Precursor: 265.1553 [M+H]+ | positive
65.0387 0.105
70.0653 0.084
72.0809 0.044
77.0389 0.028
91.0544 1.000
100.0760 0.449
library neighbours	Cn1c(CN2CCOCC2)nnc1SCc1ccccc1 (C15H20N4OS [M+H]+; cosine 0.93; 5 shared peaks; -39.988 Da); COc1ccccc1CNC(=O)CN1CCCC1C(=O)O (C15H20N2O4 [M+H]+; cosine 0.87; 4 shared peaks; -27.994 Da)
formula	C14H20N2O3
fragments	100.0760 C5H10NO+; 91.0544 C7H7+; 65.0387 C5H5+
diagnostic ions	100.0760 = methylene-morpholinium; 91.0544 = benzyl/tropylium; 77.0389 = phenyl
smiles	COc1ccccc1CNC(=O)CN1CCOCC1
name	N-[(2-methoxyphenyl)methyl]-2-(morpholin-4-yl)acetamide
instrument	Bruker timsTOF Pro 2
collision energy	60 eV
ccs	166.0
